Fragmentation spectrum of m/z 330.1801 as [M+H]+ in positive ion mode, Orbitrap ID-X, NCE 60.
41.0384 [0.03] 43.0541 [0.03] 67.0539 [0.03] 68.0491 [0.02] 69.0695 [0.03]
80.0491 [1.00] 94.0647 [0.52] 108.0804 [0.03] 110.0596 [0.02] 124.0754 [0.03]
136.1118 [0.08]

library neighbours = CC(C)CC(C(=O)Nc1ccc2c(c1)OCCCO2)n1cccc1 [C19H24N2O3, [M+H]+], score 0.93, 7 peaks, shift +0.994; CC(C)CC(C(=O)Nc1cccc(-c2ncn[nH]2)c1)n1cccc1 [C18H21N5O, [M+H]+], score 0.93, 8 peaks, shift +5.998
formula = C18H23N3O3
fragments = 136.1118 C9H14N+, 124.0754 C7H10NO+, 94.0647 C6H8N+, 80.0491 C5H6N+, 69.0695 C5H9+
smiles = c1cc(C(N)=O)cc(NC(=O)C(CC(C)C)n2cccc2)c1OC
